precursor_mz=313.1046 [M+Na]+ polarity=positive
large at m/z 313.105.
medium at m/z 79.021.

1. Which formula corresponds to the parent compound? C16H18O5
2. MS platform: Orbitrap ID-X
3. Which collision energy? stepped or merged NCE 20/30/60
